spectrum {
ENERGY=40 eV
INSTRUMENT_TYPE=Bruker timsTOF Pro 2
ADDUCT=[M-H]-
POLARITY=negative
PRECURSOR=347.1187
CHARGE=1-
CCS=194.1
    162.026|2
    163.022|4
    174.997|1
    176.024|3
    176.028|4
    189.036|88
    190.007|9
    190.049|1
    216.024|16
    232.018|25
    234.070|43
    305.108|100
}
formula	C16H20N4O3S
name	2-acetamido-N-[2-(morpholin-4-yl)-1,3-benzothiazol-6-yl]propanamide
smiles	CC(=O)NC(C)C(=O)Nc1ccc2nc(N3CCOCC3)sc2c1
